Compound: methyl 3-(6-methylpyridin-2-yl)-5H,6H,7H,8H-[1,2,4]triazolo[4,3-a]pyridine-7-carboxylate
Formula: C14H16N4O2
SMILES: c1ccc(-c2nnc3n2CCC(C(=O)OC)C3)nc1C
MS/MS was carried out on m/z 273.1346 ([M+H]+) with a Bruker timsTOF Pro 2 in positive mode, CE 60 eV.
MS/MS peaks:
- HIGH, above 30% of base peak: 77.040 [C6H5+]; 92.050 [C6H6N+]; 93.058 [C6H7N+]; 106.066; 119.061; 143.067; 169.077; 213.114 [C12H13N4+]
- MID, 5-30%: 117.058; 145.077; 155.061; 174.091
